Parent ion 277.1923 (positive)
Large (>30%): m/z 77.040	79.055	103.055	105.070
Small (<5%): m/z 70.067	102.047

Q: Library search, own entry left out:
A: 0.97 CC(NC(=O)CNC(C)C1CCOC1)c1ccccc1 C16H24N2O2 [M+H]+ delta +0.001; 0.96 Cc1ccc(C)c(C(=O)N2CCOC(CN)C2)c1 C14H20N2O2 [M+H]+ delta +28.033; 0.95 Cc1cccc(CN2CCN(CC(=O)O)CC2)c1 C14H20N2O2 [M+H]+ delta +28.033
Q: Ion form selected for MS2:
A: [M+H]+
Q: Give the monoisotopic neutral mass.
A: 276.1838
Q: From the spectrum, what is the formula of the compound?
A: C16H24N2O2
Q: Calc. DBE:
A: 6
Q: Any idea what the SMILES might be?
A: NC1CCN(C(=O)COCCc2ccccc2)C(C)C1
Q: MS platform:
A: Bruker timsTOF Pro 2
Q: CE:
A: 60 eV
Q: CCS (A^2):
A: 165.9
